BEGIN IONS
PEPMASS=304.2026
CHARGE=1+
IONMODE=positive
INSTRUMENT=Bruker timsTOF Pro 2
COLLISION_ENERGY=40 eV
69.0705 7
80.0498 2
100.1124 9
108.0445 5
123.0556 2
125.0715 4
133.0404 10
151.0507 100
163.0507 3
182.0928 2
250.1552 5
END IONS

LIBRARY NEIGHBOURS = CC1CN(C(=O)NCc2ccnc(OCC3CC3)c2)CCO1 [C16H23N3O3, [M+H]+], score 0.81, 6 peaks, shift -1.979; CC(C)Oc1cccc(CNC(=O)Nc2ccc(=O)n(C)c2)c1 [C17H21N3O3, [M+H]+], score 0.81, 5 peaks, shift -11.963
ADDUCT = [M+H]+
FORMULA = C17H25N3O2
PRECURSOR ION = C17H26N3O2+
FRAGMENTS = 250.1552 C13H20N3O2+; 151.0507 C7H7N2O2+; 133.0404 C7H5N2O+; 100.1124 C6H14N+; 69.0705 C5H9+
SMILES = c1cc(CNC(=O)N(C)CC2CCC2)cc(OCC2CC2)n1
NAME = 3-(cyclobutylmethyl)-1-{[2-(cyclopropylmethoxy)pyridin-4-yl]methyl}-3-methylurea
